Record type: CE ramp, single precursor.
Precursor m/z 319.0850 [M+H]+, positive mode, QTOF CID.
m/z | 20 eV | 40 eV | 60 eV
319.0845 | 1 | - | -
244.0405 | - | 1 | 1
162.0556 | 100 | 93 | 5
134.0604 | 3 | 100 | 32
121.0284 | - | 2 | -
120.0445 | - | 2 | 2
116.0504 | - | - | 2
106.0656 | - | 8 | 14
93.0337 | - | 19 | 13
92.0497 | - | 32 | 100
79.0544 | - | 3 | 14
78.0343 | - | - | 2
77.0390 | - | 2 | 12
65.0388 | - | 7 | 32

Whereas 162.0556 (C9H8NO2+) is the most intense fragment under gentle conditions, 92.0497 (C6H6N+) prevails under harsh ones.
{"fragments": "162.0556 C9H8NO2+, 134.0604 C8H8NO+, 106.0656 C7H8N+, 93.0337 C6H5O+, 92.0497 C6H6N+, 79.0544 C6H7+, 77.0390 C6H5+", "formula": "C16H15ClN2O3", "smiles": "C(C)(=O)Nc1cccc(C(=O)Nc2cc(Cl)ccc2OC)c1"}
